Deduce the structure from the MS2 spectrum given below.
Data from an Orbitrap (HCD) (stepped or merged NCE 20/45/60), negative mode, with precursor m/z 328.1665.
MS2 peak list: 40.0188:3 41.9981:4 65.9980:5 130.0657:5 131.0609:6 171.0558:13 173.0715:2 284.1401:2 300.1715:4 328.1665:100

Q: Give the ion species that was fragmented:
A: [M-H]-
Q: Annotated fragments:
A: 300.1715 C17H22N3O2-; 171.0558 C10H7N2O-; 131.0609 C8H7N2-; 65.9980 C3NO-; 41.9981 CNO-
Q: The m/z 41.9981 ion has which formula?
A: CNO-
Q: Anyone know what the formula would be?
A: C18H23N3O3
Q: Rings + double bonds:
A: 9
Q: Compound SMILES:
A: CCC1(C)COCCN1C(=O)c1cc(=O)n(-c2ccc(C)cc2)[nH]1
